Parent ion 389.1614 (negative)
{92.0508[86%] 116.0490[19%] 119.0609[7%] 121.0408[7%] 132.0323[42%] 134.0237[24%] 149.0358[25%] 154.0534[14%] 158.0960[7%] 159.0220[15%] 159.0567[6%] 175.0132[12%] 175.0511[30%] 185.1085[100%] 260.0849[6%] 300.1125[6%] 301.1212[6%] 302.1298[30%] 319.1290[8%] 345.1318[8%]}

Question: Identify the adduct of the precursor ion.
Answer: [M-H]-
Question: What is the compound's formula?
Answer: C22H22N4O3
Question: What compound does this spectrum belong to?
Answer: N-(2-methyl-3-oxo-3,4-dihydro-2H-1,4-benzoxazin-6-yl)-1-phenyl-5-(propan-2-yl)-1H-pyrazole-3-carboxamide
Question: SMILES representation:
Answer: CC1Oc2ccc(NC(=O)c3cc(C(C)C)n(-c4ccccc4)n3)cc2NC1=O
Question: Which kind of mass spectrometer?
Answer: Bruker timsTOF Pro 2
Question: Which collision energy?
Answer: 60 eV
Question: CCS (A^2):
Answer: 199.4
